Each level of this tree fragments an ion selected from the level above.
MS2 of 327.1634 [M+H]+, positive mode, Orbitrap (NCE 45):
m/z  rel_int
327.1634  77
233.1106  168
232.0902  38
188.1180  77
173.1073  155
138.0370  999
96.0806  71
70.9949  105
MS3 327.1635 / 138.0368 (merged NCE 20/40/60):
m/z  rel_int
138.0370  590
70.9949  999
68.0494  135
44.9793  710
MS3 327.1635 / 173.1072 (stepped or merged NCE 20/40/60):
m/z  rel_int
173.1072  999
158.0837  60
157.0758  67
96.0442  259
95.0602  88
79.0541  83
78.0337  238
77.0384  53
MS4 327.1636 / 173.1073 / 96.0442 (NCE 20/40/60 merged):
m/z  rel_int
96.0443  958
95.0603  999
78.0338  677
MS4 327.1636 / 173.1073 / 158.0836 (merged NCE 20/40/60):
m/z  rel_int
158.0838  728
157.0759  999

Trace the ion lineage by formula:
C18H23N4S+, minus C11H15N3 gives C7H8NS+
C18H23N4S+, minus C7H10N2S gives C11H13N2+, minus CH3 gives C10H10N2+
{"formula": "C18H22N4S", "smiles": "c1cccnc1N1CC2CCN(Cc3csc(C4CC4)n3)C2C1"}
